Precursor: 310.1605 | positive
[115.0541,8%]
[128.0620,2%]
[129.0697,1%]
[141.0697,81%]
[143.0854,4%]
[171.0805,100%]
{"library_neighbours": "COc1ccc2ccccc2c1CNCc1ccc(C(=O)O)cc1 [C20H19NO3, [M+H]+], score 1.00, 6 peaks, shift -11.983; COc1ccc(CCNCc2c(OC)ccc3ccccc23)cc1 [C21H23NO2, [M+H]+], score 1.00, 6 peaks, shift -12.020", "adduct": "[M+H]+", "candidate_formulas": "C20H20FNO (+1.1 ppm), C23H19N (+4.8 ppm), C10H21F2N7S (-4.8 ppm); 14 CHNOPSFCl formulas within 5 ppm", "formula": "C20H20FNO", "fragments": "171.0805 C12H11O+; 143.0854 C11H11+; 141.0697 C11H9+; 115.0541 C9H7+", "smiles": "COc1ccc2ccccc2c1CNCCc1ccccc1F", "name": "2-(2-fluorophenyl)-N-[(2-methoxynaphthalen-1-yl)methyl]ethanamine", "instrument": "Orbitrap ID-X", "collision_energy": "NCE 15/20/60 merged"}
